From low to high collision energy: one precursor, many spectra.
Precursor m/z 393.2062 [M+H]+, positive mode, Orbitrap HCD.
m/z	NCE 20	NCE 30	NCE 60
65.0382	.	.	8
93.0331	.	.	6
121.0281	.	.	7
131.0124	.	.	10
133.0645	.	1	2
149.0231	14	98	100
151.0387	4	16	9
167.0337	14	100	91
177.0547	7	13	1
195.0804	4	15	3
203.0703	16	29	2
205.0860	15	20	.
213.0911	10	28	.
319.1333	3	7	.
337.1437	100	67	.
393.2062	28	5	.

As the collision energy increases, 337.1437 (C21H21O4+) gives way to 149.0231 (C8H5O3+) as the dominant ion.
{"fragments": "337.1437 C21H21O4+, 213.0911 C14H13O2+, 205.0860 C12H13O3+, 203.0703 C12H11O3+, 195.0804 C14H11O+, 177.0547 C10H9O3+, 151.0387 C8H7O3+, 149.0231 C8H5O3+", "formula": "C25H28O4", "class": "Phenylpropanoids and polyketides / Flavonoids", "smiles": "CC(C)=CCc1cc(C2CC(=O)c3ccc(O)c(CC=C(C)C)c3O2)ccc1O", "name": "Glabrol"}
